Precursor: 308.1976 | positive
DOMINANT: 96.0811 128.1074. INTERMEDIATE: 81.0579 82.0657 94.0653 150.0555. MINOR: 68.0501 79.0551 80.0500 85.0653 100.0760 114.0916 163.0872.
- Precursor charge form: [M+H]+
- Monoisotopic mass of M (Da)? 307.1896
- Suggest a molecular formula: C16H25N3O3
- Major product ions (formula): 150.0555 C8H8NO2+; 128.1074 C7H14NO+; 96.0811 C6H10N+; 94.0653 C6H8N+; 82.0657 C5H8N+
- SMILES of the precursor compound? COC1CC(CN(C)C(=O)c2coc(CC3CC3)n2)N(C)C1
- Instrument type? Bruker timsTOF Pro 2
- Energy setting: 40 eV
- CCS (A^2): 174.3
